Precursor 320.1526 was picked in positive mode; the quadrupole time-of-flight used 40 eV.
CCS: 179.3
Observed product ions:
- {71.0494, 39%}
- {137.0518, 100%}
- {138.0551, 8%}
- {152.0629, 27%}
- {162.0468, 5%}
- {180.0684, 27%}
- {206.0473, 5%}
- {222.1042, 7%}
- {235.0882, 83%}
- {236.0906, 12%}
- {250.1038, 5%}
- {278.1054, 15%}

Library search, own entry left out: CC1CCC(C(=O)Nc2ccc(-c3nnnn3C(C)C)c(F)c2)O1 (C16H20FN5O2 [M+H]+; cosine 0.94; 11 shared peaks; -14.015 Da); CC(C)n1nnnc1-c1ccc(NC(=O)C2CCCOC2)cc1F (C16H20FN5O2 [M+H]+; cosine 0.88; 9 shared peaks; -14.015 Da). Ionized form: [M+H]+. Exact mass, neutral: 319.1445. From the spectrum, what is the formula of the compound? C15H18FN5O2. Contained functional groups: amide; benzene ring; aryl fluoride. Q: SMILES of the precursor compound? CC(C)n1nnnc1-c1ccc(NC(=O)C2CCCO2)cc1F.
